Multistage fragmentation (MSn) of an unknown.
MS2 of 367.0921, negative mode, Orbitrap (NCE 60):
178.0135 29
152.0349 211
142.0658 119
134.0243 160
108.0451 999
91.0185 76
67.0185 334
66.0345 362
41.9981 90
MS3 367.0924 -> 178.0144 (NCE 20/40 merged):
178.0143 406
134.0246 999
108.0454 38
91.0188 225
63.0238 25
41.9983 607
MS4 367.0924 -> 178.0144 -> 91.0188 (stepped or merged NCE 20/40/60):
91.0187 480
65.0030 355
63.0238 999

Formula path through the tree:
C19H15N2O6- -(C11H11NO2)-> C8H4NO4- -(C2HNO3)-> C6H3O-
Question: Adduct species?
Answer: [M+HCOO]-
Question: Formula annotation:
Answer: C18H14N2O4
Question: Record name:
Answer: FzM1.8
Question: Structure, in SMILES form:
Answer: O=C(Nc1cc(O)cc(C(=O)O)c1)Nc1ccc2ccccc2c1
